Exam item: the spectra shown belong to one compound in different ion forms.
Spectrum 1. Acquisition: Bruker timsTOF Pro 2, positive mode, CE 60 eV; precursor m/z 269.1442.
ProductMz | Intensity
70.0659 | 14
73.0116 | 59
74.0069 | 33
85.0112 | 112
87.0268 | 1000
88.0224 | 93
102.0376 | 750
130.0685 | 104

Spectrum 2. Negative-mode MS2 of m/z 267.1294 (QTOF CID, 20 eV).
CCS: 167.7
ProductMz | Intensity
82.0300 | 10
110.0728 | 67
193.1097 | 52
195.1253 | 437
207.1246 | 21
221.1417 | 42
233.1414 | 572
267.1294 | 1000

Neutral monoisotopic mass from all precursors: 268.1369 from 269.1442 as [M+H]+, 268.1367 from 267.1294 as [M-H]-.
{"formula": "C12H20N4OS", "fragments": "from the [M-H]- precursor, 233.1414 C12H17N4O-; 221.1417 C11H17N4O-; 195.1253 C9H15N4O-; 193.1097 C9H13N4O-; 110.0728 C5H8N3-", "smiles": "Cc1cc(NC(=O)CN2CCCSCC2)n(C)n1"}
